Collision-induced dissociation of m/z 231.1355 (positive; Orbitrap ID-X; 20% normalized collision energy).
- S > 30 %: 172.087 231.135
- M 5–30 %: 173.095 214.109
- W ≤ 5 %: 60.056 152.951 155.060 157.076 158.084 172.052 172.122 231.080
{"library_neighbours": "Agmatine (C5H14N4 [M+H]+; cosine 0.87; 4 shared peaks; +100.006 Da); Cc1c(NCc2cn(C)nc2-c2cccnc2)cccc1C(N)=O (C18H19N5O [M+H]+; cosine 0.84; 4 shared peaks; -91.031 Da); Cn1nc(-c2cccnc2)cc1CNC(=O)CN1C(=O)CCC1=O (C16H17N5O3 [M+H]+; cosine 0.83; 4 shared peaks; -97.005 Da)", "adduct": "[M+H]+", "candidate_formulas": "C13H17F3 (-0.1 ppm), C11H14N6 (+1.0 ppm), C8H15FN6O (-4.0 ppm)", "formula": "C11H14N6", "class": "Benzenoids / Indanes", "smiles": "N=C(N)c1cccc2c1CCC2=NN=C(N)N", "name": "Sardomozide"}
